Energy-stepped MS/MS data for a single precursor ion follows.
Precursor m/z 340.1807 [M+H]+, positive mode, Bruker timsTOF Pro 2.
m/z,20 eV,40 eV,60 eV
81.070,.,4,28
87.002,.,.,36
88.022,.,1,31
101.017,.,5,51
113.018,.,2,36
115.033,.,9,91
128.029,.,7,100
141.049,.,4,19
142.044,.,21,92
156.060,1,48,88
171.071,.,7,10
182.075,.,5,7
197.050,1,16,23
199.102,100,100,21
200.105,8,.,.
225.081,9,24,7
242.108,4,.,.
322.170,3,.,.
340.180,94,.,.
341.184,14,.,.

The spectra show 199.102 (C8H15N4S+) as the strongest signal at low energy, with 128.029 (C4H6N3S+) taking its place at high energy.
{"formula": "C15H25N5O2S", "smiles": "Cc1nsc(N2CCCN(C(=O)NC3CCC(O)CC3)CC2)n1", "name": "4-(3-methyl-1,2,4-thiadiazol-5-yl)-N-[(1r,4r)-4-hydroxycyclohexyl]-1,4-diazepane-1-carboxamide"}
